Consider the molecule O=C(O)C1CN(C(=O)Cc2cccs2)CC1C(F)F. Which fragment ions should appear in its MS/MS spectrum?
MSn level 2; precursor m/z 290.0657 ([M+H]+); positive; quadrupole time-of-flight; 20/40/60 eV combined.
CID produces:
strong (>30%): 290.0659 166.0686 148.0580 120.0627 97.0114
medium (5-30%): 192.0484 91.0355
weak (<5%): 80.0498
Ion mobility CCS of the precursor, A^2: 159.1
